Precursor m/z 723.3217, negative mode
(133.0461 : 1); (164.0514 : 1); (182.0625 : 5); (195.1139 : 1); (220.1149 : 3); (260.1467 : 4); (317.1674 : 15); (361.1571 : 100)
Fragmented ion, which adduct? [2M-H]-
Best-fit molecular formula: C19H23FN2O4
SMILES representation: O=C(O)CN(Cc1ccc(F)cc1)C(=O)C1CCCN(C(=O)C2CC2)C1
MS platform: Bruker timsTOF Pro 2
Which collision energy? 20/40/60 eV combined
Collision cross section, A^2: 262.9
